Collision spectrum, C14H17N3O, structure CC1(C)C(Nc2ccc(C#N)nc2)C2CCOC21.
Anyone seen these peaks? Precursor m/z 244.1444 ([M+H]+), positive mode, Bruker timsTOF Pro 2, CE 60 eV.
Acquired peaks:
103.030 999 C6H3N2+
156.057 733 C9H6N3+
131.061 564
157.063 470
144.056 390 C8H6N3+
117.046 386 C7H5N2+
158.072 341 C9H8N3+
105.045 336 C6H5N2+
CCS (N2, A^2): 162.7
